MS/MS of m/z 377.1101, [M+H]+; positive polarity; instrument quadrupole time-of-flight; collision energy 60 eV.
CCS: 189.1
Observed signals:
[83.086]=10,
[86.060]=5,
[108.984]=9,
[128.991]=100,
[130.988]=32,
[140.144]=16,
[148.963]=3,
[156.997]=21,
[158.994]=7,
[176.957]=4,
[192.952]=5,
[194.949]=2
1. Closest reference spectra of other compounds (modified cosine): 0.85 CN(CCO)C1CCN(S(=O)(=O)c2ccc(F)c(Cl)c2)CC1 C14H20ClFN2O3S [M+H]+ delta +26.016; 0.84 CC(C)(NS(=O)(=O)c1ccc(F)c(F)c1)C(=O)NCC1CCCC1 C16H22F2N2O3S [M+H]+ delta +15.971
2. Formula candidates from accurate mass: C16H22ClFN2O3S (+1.2 ppm), C11H18Cl2N10O (-3.7 ppm), C14H21ClF4N2OS (+7.7 ppm); 143 CHNOPSFCl formulas within 10 ppm
3. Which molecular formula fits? C16H22ClFN2O3S
4. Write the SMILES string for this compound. CC(C)(NS(=O)(=O)c1ccc(F)c(Cl)c1)C(=O)NCC1CCCC1
